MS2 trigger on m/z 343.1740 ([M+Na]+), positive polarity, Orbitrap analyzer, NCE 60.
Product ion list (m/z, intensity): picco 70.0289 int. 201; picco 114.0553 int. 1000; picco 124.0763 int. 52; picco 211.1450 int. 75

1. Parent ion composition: C16H24N4NaO3+
2. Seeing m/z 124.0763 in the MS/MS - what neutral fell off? C9H14N3NaO2
3. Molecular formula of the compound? C16H24N4O3
4. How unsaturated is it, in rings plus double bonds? 7
5. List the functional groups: urea, piperidine, morpholine, pyrimidine
6. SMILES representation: n1cc(C)cnc1OCC1CCCN(C(=O)N2CCOCC2)C1
